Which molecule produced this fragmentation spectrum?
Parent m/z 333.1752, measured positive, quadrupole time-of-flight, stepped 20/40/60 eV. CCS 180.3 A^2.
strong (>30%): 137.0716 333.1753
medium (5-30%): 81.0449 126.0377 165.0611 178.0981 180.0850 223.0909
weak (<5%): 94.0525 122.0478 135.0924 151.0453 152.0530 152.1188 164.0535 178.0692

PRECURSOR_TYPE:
[M+H]+
What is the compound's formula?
C17H24N4OS
Structure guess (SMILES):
CCc1cc(C(=O)N2CCCC(c3nc(C)c(C)s3)C2)n(C)n1
